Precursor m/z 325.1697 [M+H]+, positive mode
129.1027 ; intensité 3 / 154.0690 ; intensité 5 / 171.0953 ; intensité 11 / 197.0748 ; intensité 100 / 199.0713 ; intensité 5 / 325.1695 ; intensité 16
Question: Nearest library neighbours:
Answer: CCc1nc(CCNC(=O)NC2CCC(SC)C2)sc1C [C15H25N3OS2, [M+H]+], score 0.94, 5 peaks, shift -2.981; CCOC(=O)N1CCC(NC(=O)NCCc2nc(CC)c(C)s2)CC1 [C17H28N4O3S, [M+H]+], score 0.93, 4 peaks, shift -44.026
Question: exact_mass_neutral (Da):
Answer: 324.1620
Question: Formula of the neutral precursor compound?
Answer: C15H24N4O2S
Question: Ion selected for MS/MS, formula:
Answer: C15H25N4O2S+
Question: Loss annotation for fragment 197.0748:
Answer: C6H12N2O
Question: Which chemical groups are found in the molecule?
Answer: lactam, urea, thiazole
Question: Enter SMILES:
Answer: CCc1nc(CCNC(=O)NC2CCC(=O)N(C)C2)sc1C
Question: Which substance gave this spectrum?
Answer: 3-[2-(4-ethyl-5-methyl-1,3-thiazol-2-yl)ethyl]-1-(1-methyl-6-oxopiperidin-3-yl)urea
Question: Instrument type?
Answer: Bruker timsTOF Pro 2
Question: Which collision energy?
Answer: 20 eV
Question: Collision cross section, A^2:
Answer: 173.6
